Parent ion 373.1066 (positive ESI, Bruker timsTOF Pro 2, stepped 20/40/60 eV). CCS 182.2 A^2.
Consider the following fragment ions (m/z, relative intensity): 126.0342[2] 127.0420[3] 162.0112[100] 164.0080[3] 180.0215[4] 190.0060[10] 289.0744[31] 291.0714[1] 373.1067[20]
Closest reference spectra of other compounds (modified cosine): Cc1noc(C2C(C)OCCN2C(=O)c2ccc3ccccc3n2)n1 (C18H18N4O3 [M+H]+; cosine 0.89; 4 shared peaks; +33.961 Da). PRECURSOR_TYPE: [M+H]+. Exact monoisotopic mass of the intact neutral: 372.0989. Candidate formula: C18H17ClN4O3. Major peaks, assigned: 289.0744 C15H14ClN2O2+, 190.0060 C10H5ClNO+, 162.0112 C9H5ClN+. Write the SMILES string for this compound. COC1CC(c2nnc(C)o2)N(C(=O)c2ccc3ccc(Cl)cc3n2)C1. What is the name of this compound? 7-chloro-2-[(2R,4R)-4-methoxy-2-(5-methyl-1,3,4-oxadiazol-2-yl)pyrrolidine-1-carbonyl]quinoline.
